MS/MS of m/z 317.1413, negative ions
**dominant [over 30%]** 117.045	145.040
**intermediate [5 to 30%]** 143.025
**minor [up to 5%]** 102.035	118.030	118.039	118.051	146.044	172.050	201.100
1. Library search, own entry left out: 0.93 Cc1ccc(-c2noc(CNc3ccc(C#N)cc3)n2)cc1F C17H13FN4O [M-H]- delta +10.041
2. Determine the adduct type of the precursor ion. [M-H]-
3. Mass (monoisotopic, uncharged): 318.1481
4. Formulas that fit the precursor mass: C16H27FOS2 (-0.5 ppm), C19H18N4O (+1.6 ppm), C19H26S2 (+3.1 ppm); 40 CHNOPSFCl formulas within 10 ppm
5. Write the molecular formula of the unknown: C19H18N4O
6. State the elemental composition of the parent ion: C19H17N4O-
7. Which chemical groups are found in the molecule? aniline nitrogen, nitrile, benzene ring
8. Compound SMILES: CC(C)c1ccc(-c2noc(CNc3ccc(C#N)cc3)n2)cc1
9. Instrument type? Bruker timsTOF Pro 2
10. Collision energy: 40 eV
11. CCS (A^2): 190.4
